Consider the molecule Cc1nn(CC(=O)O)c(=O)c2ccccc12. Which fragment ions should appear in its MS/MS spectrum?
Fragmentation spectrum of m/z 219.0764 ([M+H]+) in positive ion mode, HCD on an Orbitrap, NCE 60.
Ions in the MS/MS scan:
91.054  204
95.049  99
103.054  365
116.049  384
117.057  141
118.041  99
118.065  154
128.049  161
130.028  201
143.060  113
144.044  125
145.052  400
145.076  103
146.060  1000
155.060  311
173.071  203
